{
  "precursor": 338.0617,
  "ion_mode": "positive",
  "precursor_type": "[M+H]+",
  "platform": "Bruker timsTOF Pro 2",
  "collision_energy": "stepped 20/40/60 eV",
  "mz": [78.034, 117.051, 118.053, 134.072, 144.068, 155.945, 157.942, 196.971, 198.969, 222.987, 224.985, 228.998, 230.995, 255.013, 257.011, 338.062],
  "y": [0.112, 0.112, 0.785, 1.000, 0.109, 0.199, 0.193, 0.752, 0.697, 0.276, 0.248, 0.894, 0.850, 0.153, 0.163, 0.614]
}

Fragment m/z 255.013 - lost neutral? C3H5N3. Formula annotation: C13H16BrN5O. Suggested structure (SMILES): COC1CC(c2nc(C)n[nH]2)N(c2ncccc2Br)C1.
